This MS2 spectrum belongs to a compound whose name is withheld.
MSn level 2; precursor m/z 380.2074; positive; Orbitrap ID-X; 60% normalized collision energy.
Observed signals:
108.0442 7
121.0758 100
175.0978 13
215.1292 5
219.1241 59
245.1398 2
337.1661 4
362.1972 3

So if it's [M+H]+, the molecule itself is 380.2074 - 1.0073 = 379.2001 Da.
Mass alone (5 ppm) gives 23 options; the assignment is C21H25N5O2, error -1.8 ppm, RDBE 12.
So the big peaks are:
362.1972 C21H24N5O+, loss of water (H2O)
337.1661 C19H21N4O2+, loss of C2H5N
219.1241 C11H15N4O+, loss of C10H11NO
215.1292 C12H15N4+, loss of C9H11NO2
175.0978 C9H11N4+, loss of C12H15NO2
All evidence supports C21H25N5O2 with the connectivity CC(=O)c1ccc(N2CCN(C(=O)c3cc(N4CCCC4)ncn3)CC2)cc1.
